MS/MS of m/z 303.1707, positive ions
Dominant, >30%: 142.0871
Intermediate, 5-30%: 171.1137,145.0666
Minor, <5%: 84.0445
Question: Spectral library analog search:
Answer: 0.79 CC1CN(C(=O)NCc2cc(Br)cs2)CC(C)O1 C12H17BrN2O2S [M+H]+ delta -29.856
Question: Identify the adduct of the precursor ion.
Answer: [M+H]+
Question: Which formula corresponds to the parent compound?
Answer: C17H22N2O3
Question: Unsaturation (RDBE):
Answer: 8
Question: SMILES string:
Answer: Cc1oc2ccccc2c1CNC(=O)N1CC(C)OC(C)C1
Question: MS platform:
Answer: Bruker timsTOF Pro 2
Question: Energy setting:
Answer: 20 eV
Question: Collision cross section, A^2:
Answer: 169.0
